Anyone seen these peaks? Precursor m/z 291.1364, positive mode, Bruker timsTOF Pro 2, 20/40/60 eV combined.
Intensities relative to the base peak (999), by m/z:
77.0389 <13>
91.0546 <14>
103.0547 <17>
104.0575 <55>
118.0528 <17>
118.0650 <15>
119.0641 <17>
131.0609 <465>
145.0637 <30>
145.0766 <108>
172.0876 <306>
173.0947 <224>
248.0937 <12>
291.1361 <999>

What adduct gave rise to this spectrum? [M+H]+. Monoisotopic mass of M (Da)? 290.1280. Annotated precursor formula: C16H15N6+. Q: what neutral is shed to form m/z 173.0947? C6H4N3. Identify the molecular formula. C16H14N6. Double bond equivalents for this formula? 13. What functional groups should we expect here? aniline nitrogen; nitrile; benzene ring; pyridine. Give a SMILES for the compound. CC(Nc1ncccc1C#N)c1ccc(-n2cncn2)cc1.
